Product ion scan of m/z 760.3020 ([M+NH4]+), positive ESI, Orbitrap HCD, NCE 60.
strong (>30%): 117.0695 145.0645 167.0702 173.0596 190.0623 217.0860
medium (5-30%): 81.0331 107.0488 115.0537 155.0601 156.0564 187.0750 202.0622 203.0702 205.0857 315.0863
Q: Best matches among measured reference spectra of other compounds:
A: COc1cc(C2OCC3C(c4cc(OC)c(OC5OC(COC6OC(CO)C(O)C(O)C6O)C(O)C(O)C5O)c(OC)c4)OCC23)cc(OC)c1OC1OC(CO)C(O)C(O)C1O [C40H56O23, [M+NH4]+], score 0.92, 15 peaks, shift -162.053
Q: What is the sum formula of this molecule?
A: C34H46O18
Q: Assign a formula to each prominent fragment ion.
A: 190.0623 C11H10O3+, 173.0596 C11H9O2+, 145.0645 C10H9O+
Q: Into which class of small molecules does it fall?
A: Lignan glycosides
Q: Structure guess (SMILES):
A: COc1cc(C2OCC3C(c4cc(OC)c(OC5OC(CO)C(O)C(O)C5O)c(OC)c4)OCC23)cc(OC)c1OC1OC(CO)C(O)C(O)C1O
Q: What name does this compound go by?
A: Liriodendrin
Q: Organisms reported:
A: Eleutherococcus senticosus, Viscum album, among others
